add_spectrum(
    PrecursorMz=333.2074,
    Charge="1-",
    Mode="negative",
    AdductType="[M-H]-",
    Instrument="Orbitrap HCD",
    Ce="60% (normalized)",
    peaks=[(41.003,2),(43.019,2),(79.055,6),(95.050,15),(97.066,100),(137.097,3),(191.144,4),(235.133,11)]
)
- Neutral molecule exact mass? 334.2144
- Candidate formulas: C20H30O4 (+0.8 ppm), C13H30N6O2S (-1.3 ppm), C17H31FO5 (-2.6 ppm), C21H31FS (+4.9 ppm); 10 CHNOPSFCl formulas within 5 ppm
- Anyone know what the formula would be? C20H30O4
- Class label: Organooxygen compounds / Alcohols and polyols
- Top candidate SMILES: C=CC1(C)CC(O)C2(CCC3C(C)(C(=O)O)CCCC3(C)C2=O)C1
- Which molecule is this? challenge-153
